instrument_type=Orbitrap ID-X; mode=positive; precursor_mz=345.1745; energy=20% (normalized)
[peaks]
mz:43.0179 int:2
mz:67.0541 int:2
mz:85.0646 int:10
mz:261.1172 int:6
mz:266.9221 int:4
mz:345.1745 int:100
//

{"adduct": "[M+H]+", "formula": "C18H24N4OS", "groups": "thioether; benzene ring", "smiles": "CC1CN(c2nnc(-c3ccccc3)n2CC2CCCO2)CCS1"}
